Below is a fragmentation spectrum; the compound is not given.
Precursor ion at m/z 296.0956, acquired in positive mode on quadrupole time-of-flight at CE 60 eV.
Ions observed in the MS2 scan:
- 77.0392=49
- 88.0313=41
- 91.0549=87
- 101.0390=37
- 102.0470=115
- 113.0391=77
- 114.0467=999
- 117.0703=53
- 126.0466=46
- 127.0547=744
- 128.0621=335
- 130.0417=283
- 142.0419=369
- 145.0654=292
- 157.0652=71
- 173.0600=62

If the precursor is [M+H]+, then M = 296.0956 - 1.0073 = 295.0883 Da.
Mass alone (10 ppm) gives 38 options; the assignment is C14H17NO4S, error +1.7 ppm, RDBE 7.
Annotated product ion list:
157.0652 C11H9O+, loss of C3H9NO3S
145.0654 C10H9O+, loss of C4H9NO3S
142.0419 C10H6O+, loss of C4H12NO3S
128.0621 C10H8+, loss of C4H10NO4S
127.0547 C10H7+, loss of C4H11NO4S
114.0467 C9H6+, loss of C5H12NO4S
113.0391 C9H5+, loss of C5H13NO4S
Compound: COc1ccc(S(=O)(=O)NCC(C)O)c2ccccc12; Formula: C14H17NO4S
